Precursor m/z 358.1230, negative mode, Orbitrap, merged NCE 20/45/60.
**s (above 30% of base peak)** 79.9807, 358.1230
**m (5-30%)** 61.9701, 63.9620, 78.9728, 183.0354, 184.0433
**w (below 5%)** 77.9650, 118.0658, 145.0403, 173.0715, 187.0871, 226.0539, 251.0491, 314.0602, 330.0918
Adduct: [M-H]-
Neutral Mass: 359.1304
Precursor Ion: C18H20N3O3S-
Fragments: 184.0433 C8H10NO2S-, 79.9807 H2NO2S-, 61.9701 NOS-
Formula: C18H21N3O3S
Rdbe: 10
Smiles: Cc1c(C)cc(S(N)(=O)=O)cc1C(=O)N1CCCC1c1ccncc1
